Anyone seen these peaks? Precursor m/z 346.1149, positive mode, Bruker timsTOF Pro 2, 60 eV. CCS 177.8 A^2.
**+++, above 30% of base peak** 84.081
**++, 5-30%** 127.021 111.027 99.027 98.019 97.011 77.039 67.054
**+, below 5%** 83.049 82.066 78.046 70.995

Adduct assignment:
[M+H]+
Top-ranked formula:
C15H23NO4S2
Tentative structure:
Cc1cc(C)c(S(=O)(=O)N2CC(C)(C)OC3(CCOC3)C2)s1
